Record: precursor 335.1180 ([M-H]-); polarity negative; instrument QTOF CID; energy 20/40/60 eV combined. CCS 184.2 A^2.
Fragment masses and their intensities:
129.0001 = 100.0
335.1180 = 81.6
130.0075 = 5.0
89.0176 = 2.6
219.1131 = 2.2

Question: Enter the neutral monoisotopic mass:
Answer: 336.1256
Question: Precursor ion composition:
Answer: C15H19N4O3S-
Question: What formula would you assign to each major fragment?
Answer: 130.0075 C3H4N3OS-
Question: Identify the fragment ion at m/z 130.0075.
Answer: C3H4N3OS-
Question: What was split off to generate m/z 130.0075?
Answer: C12H15NO2
Question: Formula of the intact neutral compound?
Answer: C15H20N4O3S
Question: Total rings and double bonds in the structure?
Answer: 8
Question: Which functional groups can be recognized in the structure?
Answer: amide; thioether; benzene ring
Question: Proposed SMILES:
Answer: CCCOc1ccc(CNC(=O)CSc2n[nH]c(=O)n2C)cc1
